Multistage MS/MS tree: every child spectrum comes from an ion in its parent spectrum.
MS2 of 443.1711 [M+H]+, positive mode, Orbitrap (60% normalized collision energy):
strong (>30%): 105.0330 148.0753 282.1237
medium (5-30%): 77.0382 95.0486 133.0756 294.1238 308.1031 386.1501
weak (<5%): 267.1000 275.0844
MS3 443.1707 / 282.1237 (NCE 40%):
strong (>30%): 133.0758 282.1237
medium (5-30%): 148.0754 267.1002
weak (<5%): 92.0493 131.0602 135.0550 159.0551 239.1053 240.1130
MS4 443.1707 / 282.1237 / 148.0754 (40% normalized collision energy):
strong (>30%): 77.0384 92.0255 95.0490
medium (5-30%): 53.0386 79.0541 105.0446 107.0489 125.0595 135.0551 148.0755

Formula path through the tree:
C25H23N4O4+, minus C9H7NO2 gives C16H16N3O2+
Question: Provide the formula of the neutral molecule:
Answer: C25H22N4O4
Question: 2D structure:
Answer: COc1ccc(-n2c(C)nc3ccc(NC(=O)CNC(=O)c4ccccc4)cc3c2=O)cc1
